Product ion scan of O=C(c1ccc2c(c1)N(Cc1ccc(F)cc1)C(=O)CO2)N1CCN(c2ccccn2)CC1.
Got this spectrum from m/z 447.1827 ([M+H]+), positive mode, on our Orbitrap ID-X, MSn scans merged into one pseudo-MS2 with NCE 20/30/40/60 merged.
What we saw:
big peaks (>30%)	109.0446 [C7H6F+] 284.0718 [C16H11FNO3+]
mid-size peaks (5-30%)	447.1822 [C25H24FN4O3+] 83.0290 57.0134
small peaks (<5%)	63.0228 [C5H3+] 148.0390 [C8H6NO2+] 59.0291
